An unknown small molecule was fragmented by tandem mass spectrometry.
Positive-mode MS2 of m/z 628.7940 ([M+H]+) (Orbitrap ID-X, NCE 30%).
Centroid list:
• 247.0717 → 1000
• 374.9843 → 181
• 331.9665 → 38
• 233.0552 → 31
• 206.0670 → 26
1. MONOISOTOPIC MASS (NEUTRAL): 627.7853
2. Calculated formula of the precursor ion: C12H12I3N2O4+
3. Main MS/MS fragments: 374.9843 C12H12IN2O4+
4. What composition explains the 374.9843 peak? C12H12IN2O4+
5. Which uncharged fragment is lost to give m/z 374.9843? I2
6. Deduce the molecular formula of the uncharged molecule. C12H11I3N2O4
7. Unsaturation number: 7
8. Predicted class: Benzenoids > Benzene and substituted derivatives > Benzoic acids and derivatives
9. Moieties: carboxylic acid, amide, benzene ring
10. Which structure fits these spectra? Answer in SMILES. CC(=O)Nc1c(I)c(C(=O)O)c(I)c(N(C)C(C)=O)c1I
11. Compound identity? Metrizoic acid
